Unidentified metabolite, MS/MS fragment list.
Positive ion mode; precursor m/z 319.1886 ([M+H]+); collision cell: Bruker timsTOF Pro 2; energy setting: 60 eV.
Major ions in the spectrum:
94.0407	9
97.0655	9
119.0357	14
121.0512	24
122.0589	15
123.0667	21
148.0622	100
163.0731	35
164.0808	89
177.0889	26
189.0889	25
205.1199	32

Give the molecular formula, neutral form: C15H22N6O2
Structure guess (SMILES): CC1CN(c2nc(N)c3cnn(C)c3n2)CC2(CCCOC2)O1
